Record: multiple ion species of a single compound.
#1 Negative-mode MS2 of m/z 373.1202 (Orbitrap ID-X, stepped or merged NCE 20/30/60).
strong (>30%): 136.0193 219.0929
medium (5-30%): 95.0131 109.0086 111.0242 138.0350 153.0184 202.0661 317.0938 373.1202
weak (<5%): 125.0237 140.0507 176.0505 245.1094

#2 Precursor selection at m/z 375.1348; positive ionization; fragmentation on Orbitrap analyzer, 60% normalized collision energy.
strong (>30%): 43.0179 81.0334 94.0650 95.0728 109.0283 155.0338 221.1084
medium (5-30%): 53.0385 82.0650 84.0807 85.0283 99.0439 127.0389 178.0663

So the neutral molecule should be 374.1275 from 373.1202 as [M-H]-, 374.1275 from 375.1348 as [M+H]+.
Q: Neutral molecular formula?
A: C19H19FN2O5
Q: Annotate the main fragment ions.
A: from the [M-H]- precursor, 317.0938 C16H14FN2O4-, 153.0184 C7H5O4-, 125.0237 C6H5O3-, 95.0131 C5H3O2-
Q: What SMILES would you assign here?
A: O=c1cc(CO)oc(CN2CCC(c3noc4cc(F)ccc34)CC2)c1O
